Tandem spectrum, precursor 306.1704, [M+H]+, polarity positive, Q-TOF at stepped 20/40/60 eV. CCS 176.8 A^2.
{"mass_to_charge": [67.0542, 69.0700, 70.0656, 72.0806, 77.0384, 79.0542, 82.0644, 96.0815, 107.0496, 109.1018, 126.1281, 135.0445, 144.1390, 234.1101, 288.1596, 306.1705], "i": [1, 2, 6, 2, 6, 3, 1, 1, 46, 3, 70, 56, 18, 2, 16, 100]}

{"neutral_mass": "305.1627", "formula": "C17H23NO4", "rdbe": "7", "smiles": "CC1(C)CN(C(=O)Cc2ccc(C(=O)O)cc2)CC(C)(C)O1"}
